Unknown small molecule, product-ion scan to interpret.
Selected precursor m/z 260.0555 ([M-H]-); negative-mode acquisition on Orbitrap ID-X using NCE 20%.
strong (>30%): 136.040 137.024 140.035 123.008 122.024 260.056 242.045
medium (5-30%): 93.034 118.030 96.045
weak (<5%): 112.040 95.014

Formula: C13H11NO5
Smiles: O=C(NC1=CC(=O)C2OC2C1O)c1ccccc1O
Name: (+)-DHMEQ
